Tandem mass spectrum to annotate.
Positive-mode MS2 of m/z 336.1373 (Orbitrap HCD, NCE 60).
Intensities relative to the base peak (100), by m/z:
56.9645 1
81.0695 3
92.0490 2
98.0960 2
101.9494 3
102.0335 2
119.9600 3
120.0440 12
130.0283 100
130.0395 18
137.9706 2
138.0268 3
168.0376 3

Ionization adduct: [M+H]+. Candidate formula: C16H21N3O3S. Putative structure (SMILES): C(=O)(c1cccc(C#N)c1)N1CCC(N(C)S(=O)(=O)CC)CC1.
